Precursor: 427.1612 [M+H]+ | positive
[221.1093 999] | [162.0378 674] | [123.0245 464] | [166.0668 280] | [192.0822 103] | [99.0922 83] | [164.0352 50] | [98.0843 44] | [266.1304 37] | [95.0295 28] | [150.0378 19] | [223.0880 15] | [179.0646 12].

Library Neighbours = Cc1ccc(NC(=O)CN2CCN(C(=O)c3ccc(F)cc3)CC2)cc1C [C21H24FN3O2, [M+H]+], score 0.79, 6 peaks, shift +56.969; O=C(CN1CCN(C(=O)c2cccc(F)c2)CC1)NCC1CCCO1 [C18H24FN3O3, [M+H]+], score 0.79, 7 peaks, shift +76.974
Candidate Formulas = C13H24ClFN8O5 (-0.7 ppm), C21H25ClF6 (-2.3 ppm), C22H23FN4O2S (+3.2 ppm), C13H27Cl2F3N6O2 (+3.4 ppm), C11H29ClF2N8OS2 (-5.4 ppm); 202 CHNOPSFCl formulas within 10 ppm
Formula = C22H23FN4O2S
Groups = amide; tertiary amine; benzene ring; piperazine; thiazole; aryl fluoride
Smiles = O=C(CN1CCN(C(=O)c2cccc(F)c2)CC1)NCCc1nc2ccccc2s1
Instrument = Bruker timsTOF Pro 2
Collision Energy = 40 eV
Ccs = 204.0
